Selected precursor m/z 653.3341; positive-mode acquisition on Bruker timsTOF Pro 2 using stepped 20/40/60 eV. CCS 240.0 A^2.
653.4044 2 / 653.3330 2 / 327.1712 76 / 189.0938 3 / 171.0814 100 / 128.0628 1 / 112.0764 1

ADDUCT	[2M+H]+
FORMULA	C19H22N2O3
RDBE	10
SMILES	COc1cc(CNC(=O)C2CC(C)CC(=O)N2)cc2ccccc12
NAME	(2S,4S)-N-[(4-methoxynaphthalen-2-yl)methyl]-4-methyl-6-oxopiperidine-2-carboxamide
